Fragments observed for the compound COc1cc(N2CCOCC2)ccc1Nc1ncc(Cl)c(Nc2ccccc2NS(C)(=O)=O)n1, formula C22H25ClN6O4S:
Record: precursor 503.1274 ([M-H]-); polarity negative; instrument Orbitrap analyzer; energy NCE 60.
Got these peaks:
mz,intensity,formula
63.962,69,O2S-
78.986,100,CH3O2S-
155.049,3,
169.052,2,
181.052,3,C10H5N4-
191.025,3,
196.062,15,C10H6N5-
217.028,16,
217.085,5,
218.093,2,
232.109,2,
346.130,3,
373.140,8,
374.148,2,
